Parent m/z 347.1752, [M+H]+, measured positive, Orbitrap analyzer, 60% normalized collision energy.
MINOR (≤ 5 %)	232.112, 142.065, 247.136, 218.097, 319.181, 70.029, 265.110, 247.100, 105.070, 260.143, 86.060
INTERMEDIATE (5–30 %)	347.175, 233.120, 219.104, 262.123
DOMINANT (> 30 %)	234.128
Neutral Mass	346.1681
Precursor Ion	C22H23N2O2+
Fragments	262.123 C18H16NO+, 234.128 C17H16N+, 233.120 C17H15N+, 232.112 C17H14N+, 219.104 C16H13N+, 218.097 C16H12N+, 142.065 C10H8N+
Formula	C22H22N2O2
Rdbe	13
Groups	amide; benzene ring; pyridine; morpholine
Smiles	C1COCCN1C(=O)c1cc(-c2ccc(C)cc2)nc2c(C)cccc12
